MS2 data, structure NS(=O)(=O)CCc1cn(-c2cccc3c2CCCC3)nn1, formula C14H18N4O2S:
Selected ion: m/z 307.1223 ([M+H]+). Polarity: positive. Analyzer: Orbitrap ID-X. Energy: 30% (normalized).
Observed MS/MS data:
156.0808 33
169.1015 7
170.0967 6
196.1121 100
197.1201 8
198.1279 33
290.0963 36 C14H16N3O2S+
307.1228 28 C14H19N4O2S+
